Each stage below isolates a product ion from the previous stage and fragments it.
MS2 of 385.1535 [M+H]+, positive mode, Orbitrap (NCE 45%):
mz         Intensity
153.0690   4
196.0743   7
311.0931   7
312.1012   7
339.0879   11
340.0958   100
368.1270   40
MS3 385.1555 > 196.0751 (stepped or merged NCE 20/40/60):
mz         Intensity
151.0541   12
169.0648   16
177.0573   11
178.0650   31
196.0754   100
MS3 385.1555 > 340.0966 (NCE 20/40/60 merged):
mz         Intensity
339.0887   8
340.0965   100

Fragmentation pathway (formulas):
C24H21N2O3+ -(C2H7N)-> C22H14NO3+
Which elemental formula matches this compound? C24H20N2O3. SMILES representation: CCOc1cccc2cc(C(N)=O)c(=Nc3ccc(-c4ccccc4)cc3)oc12.
